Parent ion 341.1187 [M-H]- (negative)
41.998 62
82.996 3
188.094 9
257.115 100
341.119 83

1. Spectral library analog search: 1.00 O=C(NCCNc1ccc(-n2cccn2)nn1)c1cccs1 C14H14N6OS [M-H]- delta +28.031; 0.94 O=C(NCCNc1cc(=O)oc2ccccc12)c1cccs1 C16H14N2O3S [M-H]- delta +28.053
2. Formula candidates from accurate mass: C16H18N6OS (-0.9 ppm), C23H18O3 (+1.1 ppm), C20H19FO4 (-2.2 ppm), C9H20F5N4O2P (+4.6 ppm); 40 CHNOPSFCl formulas within 5 ppm
3. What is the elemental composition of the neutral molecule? C16H18N6OS
4. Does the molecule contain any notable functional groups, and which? amide, thiophene, pyrazole
5. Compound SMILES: Cc1cc(C)n(-c2ccc(NCCNC(=O)c3cccs3)nn2)n1
6. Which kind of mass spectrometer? Orbitrap ID-X
7. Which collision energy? NCE 20%
